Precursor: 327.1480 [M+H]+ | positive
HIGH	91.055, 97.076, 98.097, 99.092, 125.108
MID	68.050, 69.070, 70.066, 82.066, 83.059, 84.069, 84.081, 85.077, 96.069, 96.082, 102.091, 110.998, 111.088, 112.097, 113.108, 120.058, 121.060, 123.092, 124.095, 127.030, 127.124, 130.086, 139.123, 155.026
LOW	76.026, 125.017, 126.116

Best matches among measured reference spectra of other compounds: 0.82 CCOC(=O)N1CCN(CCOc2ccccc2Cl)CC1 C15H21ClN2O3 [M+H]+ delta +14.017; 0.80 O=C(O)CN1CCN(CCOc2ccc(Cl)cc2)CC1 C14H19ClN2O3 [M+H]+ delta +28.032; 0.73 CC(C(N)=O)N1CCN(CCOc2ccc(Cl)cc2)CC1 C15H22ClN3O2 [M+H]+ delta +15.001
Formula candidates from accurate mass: C15H15FN8 (+1.1 ppm), C14H22N4O3S (-1.6 ppm), C16H23ClN2O3 (+3.1 ppm); 44 CHNOPSFCl formulas within 10 ppm
Formula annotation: C16H23ClN2O3
Connectivity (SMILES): CCC(C(=O)O)N1CCN(CCOc2ccccc2Cl)CC1
Library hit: 2-{4-[2-(2-chlorophenoxy)ethyl]piperazin-1-yl}butanoic acid
Instrument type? Bruker timsTOF Pro 2
Collision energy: 60 eV
Collision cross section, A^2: 174.6
